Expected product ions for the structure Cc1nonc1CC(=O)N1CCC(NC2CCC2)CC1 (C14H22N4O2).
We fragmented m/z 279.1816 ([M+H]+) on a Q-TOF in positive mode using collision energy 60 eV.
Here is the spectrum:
82.0301 (45, C4H4NO+), 82.0659 (94, C5H8N+), 84.0817 (999, C5H10N+), 97.0403 (126, C4H5N2O+), 99.0561 (43, C4H7N2O+), 110.0608 (165, C6H8NO+), 122.0602 (30, C7H8NO+), 151.0881 (27, C8H11N2O+)
Ion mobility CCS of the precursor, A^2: 162.3
